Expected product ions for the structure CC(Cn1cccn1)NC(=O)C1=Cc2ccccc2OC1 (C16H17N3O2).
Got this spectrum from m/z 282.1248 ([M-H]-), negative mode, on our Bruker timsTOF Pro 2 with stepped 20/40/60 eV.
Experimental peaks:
strong (>30%): 67.0305 131.0506 282.1244
medium (5-30%): 103.0550 130.0418
